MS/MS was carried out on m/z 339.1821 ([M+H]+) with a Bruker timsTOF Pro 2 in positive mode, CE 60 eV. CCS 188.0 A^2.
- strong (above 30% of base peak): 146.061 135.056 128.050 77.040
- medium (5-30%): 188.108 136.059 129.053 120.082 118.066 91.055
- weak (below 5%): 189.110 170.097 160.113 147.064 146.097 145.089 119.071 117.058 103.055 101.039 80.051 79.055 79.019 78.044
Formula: C19H22N4O2
Smiles: O=C(NCCCC(=O)N1CCc2ccccc21)c1cc(C2CC2)[nH]n1
